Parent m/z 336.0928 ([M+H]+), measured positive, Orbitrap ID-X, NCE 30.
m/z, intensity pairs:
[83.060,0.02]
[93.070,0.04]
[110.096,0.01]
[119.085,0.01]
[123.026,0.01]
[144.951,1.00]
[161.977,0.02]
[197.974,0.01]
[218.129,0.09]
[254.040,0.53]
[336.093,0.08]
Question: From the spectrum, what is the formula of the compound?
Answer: C16H18ClN3OS
Question: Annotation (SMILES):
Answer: Cc1cnn(C2CC3CCC(C2)N3C(=O)c2ccc(Cl)s2)c1
